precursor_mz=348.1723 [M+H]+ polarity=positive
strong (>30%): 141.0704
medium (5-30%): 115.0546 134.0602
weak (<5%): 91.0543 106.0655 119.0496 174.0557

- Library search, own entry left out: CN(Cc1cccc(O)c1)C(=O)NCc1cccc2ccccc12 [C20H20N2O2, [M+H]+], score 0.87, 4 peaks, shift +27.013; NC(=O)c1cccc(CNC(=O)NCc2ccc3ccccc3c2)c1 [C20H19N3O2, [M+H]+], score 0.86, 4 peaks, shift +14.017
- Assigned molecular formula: C21H21N3O2
- Identify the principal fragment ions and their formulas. 141.0704 C11H9+; 134.0602 C8H8NO+; 119.0496 C8H7O+
- Lost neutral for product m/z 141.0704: C10H13N3O2
- Groups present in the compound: amide, urea, benzene ring
- Which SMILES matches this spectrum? CN(Cc1cccc(C(N)=O)c1)C(=O)NCc1ccc2ccccc2c1
- What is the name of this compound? 3-{[methyl({[(naphthalen-2-yl)methyl]carbamoyl})amino]methyl}benzamide
- Instrument: Bruker timsTOF Pro 2
- CE: 40 eV
- Collision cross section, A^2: 183.7
